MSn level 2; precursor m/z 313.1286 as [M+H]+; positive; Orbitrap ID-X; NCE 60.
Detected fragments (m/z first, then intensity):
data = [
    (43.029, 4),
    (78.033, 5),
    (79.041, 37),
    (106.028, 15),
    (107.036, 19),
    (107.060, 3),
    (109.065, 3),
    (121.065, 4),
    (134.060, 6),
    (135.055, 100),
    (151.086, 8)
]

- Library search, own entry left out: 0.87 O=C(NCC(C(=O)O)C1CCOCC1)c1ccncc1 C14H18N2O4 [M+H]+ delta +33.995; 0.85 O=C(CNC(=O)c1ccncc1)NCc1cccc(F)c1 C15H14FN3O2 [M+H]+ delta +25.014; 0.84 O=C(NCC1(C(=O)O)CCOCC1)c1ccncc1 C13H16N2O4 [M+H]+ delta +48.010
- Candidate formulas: C13H20ClF3N2O (-1.0 ppm), C14H18F2N4S (-2.2 ppm), C8H17F5N4O3 (-2.4 ppm), C16H16N4O3 (-2.9 ppm); 21 CHNOPSFCl formulas within 5 ppm
- Elemental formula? C16H16N4O3
- Annotated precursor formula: C16H17N4O3+
- RDB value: 11
- What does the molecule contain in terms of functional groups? amide; methoxy; benzene ring; pyridine
- Candidate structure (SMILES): c1cnccc1C(=O)NCC(=O)NN=Cc1ccc(OC)cc1
